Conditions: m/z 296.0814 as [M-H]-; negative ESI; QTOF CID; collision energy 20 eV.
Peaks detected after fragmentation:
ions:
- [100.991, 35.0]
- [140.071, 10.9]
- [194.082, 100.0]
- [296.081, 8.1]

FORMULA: C13H16ClN3O3
SMILES: O=C(O)C1CC2CCC1N2C(=O)CCn1cc(Cl)cn1
NAME: 7-[3-(4-chloro-1H-pyrazol-1-yl)propanoyl]-7-azabicyclo[2.2.1]heptane-2-carboxylic acid
